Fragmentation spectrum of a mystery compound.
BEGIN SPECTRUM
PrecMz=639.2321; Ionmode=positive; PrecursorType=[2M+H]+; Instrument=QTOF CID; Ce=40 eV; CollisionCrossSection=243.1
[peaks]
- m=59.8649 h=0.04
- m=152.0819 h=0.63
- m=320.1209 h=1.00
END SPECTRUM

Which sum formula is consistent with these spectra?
C16H15F2N3O2
From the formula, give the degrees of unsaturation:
10
Structure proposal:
O=C(CCc1cc(F)ccc1F)N1CCc2nc[nH]c(=O)c2C1
